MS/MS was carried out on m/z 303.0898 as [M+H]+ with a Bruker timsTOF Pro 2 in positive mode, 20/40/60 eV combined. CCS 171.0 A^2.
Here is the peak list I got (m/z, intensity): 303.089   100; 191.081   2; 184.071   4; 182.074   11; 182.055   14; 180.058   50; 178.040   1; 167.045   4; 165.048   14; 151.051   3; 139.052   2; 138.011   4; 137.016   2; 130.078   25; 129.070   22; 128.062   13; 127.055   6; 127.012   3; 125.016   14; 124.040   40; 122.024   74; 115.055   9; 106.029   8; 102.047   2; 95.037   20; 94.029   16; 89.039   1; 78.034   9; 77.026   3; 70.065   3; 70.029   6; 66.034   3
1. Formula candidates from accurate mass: C16H15ClN2O2 (+1.1 ppm), C9H12ClFN8O (+6.2 ppm), C17H10N4O2 (+7.1 ppm), C11H21ClFO4P (-8.2 ppm), C9H14N6O4S (+9.3 ppm); 56 CHNOPSFCl formulas within 10 ppm
2. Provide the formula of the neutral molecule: C16H15ClN2O2
3. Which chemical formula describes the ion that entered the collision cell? C16H16ClN2O2+
4. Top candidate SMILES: O=C(c1ccc(O)nc1)N1CCCC1c1ccc(Cl)cc1
